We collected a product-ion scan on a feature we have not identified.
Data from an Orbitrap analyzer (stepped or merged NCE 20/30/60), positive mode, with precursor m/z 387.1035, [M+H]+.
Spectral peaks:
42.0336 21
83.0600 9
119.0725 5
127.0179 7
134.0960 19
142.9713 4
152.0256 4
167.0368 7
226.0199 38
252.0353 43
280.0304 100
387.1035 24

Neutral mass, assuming [M+H]+: 387.1035 - 1.0073 = 386.0962 Da.
5 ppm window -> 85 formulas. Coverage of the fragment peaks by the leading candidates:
C17H15FN6O2S +0.3 ppm, 98%
C9H17ClF2N10OS -0.5 ppm, 100%
C11H15ClN10O4 -1.0 ppm, 98%
C18H19N4O2PS -1.1 ppm, 100%
C19H19ClN4OS -1.5 ppm, 100%
Explained-intensity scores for C19H19ClN4OS and C18H19N4O2PS are indistinguishable; the molecular formula is C19H19ClN4OS (-1.5 ppm, RDBE 12).
Fragment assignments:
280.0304 C12H11ClN3OS+, loss of C7H9N
252.0353 C11H11ClN3S+, loss of C8H9NO
226.0199 C9H9ClN3S+, loss of C10H11NO
134.0960 C9H12N+, loss of C10H8ClN3OS
42.0336 C2H4N+, loss of C17H16ClN3OS
ID: Cc1ccc(NC(=O)C(C)Sc2nnc(C)n2-c2cccc(Cl)c2)cc1  FORMULA: C19H19ClN4OS
